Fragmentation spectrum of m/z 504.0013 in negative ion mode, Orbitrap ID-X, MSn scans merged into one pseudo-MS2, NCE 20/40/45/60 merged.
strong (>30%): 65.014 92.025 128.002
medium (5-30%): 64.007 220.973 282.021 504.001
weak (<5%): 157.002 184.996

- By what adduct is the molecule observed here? [M-H]-
- Exact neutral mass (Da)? 505.0102
- Assign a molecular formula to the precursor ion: C17H11Cl2F3N7O2S-
- Determine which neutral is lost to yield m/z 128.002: C13H8ClF3N4O2S
- What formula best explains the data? C17H12Cl2F3N7O2S
- Index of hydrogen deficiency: 13
- How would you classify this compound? Organoheterocyclic compounds > Diazines > Pyrimidines and pyrimidine derivatives
- Structure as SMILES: CC(NC(=O)c1ncnc(N)c1Cl)c1ncc(C(=O)Nc2cc(C(F)(F)F)c(Cl)cn2)s1
